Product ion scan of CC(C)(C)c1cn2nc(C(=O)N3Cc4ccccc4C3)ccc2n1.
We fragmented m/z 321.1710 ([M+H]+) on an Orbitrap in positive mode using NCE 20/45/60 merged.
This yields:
- >30%: 105.0332,146.0597 [C9H8NO+],321.1708 [C19H21N4O+]
- 5-30%: 91.0538 [C7H7+],95.0488,118.0647 [C8H8N+],119.0487,172.0756,176.1181 [C10H14N3+]
- <5%: 77.0382 [C6H5+],117.0568 [C8H7N+],144.0804
